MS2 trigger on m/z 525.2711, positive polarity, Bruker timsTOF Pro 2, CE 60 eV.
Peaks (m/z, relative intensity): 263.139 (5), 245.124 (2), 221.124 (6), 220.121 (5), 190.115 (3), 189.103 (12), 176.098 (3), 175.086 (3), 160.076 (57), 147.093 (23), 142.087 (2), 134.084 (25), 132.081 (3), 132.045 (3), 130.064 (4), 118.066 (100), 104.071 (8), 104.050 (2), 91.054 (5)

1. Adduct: [2M+H]+
2. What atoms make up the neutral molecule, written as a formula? C14H18N2O3
3. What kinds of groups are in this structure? ester; lactam; secondary amine; benzene ring
4. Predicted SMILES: CCOC(=O)CNC1CC(=O)N(c2ccccc2)C1
5. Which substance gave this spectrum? ethyl 2-[(5-oxo-1-phenylpyrrolidin-3-yl)amino]acetate
